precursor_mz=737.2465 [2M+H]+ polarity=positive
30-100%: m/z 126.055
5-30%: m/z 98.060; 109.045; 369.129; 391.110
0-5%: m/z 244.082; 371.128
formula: C17H21FN2O4S
fragments: 126.055 C6H8NO2+; 98.060 C5H8NO+
smiles: O=C1CCCN1CC(=O)N(Cc1ccccc1F)C1CCS(=O)(=O)C1
instrument: Bruker timsTOF Pro 2
collision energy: 40 eV
ccs: 256.1
